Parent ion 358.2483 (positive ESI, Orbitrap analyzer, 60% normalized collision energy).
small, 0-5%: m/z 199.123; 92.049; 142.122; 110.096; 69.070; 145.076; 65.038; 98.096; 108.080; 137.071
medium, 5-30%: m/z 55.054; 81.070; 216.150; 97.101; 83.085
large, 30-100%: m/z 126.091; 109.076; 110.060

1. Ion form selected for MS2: [M+H]+
2. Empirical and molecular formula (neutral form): C21H31N3O2
3. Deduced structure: O=C(CC1CCCCC1)NC1CCC(C(=O)NCc2ccccn2)CC1
